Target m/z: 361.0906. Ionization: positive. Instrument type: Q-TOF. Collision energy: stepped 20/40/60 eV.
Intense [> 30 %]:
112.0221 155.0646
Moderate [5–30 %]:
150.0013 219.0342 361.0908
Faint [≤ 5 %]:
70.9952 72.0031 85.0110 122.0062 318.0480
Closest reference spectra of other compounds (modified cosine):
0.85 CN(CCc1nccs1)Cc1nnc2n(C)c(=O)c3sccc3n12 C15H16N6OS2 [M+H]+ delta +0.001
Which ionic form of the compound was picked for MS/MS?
[M+H]+
Which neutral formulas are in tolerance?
C15H16N6OS2 (+1.7 ppm), C11H21FN2O6S2 (+2.3 ppm), C10H18ClFN4O7 (-4.1 ppm), C23H9FN4 (+6.1 ppm), C9H21ClN6O3S2 (+7.8 ppm); 127 CHNOPSFCl formulas within 10 ppm
Provide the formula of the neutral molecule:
C15H16N6OS2
Fragment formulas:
219.0342 C9H7N4OS+, 155.0646 C7H11N2S+, 122.0062 C6H4NS+, 112.0221 C5H6NS+
Please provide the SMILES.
Cc1csc(CN(C)Cc2nnc3n(C)c(=O)c4sccc4n23)n1
